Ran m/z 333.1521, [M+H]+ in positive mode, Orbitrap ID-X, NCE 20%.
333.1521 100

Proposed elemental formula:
C17H18F2N4O
